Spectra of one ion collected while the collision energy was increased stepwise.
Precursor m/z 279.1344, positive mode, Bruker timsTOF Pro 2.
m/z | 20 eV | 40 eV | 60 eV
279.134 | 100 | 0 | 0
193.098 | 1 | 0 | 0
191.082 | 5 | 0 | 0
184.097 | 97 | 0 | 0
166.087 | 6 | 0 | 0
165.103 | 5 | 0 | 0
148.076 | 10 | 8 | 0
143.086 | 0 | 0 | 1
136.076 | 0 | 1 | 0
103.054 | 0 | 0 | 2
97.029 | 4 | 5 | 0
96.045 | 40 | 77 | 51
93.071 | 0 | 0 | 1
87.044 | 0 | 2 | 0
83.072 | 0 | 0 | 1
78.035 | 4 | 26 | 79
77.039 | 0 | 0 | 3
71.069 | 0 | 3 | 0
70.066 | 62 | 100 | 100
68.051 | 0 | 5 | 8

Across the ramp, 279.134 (C14H19N2O4+) is the base peak at the low end and 70.066 (C4H8N+) at the high end.
ADDUCT	[M+H]+
FORMULA	C14H18N2O4
NAME	3-[3-(pyridin-2-yloxy)pyrrolidine-1-carbonyl]oxolan-3-ol
SMILES	O=C(N1CCC(Oc2ccccn2)C1)C1(O)CCOC1
